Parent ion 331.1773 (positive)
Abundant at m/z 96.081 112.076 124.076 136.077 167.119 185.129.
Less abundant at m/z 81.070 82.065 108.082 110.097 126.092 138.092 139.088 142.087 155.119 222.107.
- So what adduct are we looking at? [M+H]+
- Formulas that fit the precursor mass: C17H22N4O3 (+2.5 ppm), C17H30O2S2 (+3.9 ppm), C14H26ClF3N2O (+4.4 ppm), C11H23N8O2P (+5.6 ppm); 39 CHNOPSFCl formulas within 10 ppm
- Formula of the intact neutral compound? C17H22N4O3
- SMILES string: CNC(=O)CC1(O)CCCN(Cc2nc(-c3ccccc3)no2)C1
- Identify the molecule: 2-{3-hydroxy-1-[(3-phenyl-1,2,4-oxadiazol-5-yl)methyl]piperidin-3-yl}-N-methylacetamide
- MS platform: Bruker timsTOF Pro 2
- CE: 40 eV
- Collision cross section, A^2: 182.2
